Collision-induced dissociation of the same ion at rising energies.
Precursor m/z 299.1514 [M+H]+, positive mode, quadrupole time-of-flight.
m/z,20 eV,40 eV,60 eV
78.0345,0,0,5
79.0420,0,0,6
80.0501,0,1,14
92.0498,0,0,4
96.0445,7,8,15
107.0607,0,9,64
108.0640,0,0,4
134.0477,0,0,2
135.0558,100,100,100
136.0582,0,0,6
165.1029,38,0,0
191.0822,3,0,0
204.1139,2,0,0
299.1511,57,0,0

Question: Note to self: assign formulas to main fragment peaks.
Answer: 165.1029 C9H13N2O+, 135.0558 C7H7N2O+, 107.0607 C6H7N2+, 96.0445 C5H6NO+, 80.0501 C5H6N+
Question: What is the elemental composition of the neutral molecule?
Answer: C16H18N4O2
Question: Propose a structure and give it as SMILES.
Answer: Cc1ccncc1NC(=O)N1CCC(Oc2cccnc2)C1
